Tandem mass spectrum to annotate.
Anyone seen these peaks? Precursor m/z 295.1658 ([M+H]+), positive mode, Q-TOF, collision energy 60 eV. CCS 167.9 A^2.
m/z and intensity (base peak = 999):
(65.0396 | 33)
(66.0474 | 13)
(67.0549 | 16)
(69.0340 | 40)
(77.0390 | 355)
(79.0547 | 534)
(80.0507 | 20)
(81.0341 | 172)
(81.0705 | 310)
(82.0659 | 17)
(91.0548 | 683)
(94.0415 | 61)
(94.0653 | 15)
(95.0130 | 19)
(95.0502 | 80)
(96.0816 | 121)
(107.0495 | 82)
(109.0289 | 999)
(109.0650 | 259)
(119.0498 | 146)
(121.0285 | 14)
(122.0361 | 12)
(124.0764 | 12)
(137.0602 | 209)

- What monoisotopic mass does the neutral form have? 294.1580
- What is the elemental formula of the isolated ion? C15H23N2O4+
- Determine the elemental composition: C15H22N2O4
- Tentative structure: CC(C)c1ccoc1C(=O)N1CCCC(O)(CC(N)=O)C1
